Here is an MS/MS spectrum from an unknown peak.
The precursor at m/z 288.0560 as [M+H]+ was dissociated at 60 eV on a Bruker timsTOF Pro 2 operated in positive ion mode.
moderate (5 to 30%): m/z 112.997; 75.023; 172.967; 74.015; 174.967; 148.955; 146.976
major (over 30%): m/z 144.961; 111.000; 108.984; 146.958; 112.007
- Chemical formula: C13H15Cl2NO2
- What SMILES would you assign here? C1CCCC1NC(=O)COc1cc(Cl)ccc1Cl
